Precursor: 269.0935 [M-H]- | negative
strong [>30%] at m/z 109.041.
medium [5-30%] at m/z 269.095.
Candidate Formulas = C15H14N2O3 (+1.2 ppm), C7H18N4O5S (+3.6 ppm), C7H19ClN6OS (-8.1 ppm), C8H19FN4OS2 (+8.7 ppm); 28 CHNOPSFCl formulas within 10 ppm
Formula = C15H14N2O3
Fragments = 109.041 C5H5N2O-
Groups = amide, benzene ring, pyridine
Smiles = C1COc2ccccc2C1C(=O)Nc1ncccc1O
Instrument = Bruker timsTOF Pro 2
Collision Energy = 20 eV
Ccs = 162.4
